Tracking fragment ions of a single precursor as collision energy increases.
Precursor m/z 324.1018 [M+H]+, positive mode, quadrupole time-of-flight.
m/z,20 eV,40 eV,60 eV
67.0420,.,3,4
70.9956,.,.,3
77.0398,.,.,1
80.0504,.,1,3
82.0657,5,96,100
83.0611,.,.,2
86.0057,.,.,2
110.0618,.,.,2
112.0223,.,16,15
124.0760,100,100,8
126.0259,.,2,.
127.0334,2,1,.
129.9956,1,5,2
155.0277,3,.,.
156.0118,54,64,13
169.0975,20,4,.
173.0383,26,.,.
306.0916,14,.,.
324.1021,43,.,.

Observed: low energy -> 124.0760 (C7H10NO+) base peak; high energy -> 82.0657 (C5H8N+) base peak.
{"fragments": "306.0916 C14H16N3O3S+, 169.0975 C8H13N2O2+, 156.0118 C6H6NO2S+, 124.0760 C7H10NO+, 112.0223 C5H6NS+, 82.0657 C5H8N+", "formula": "C14H17N3O4S", "smiles": "c1nc(C(C)NC(=O)C(C)c2c(C)noc2C)sc1C(=O)O"}
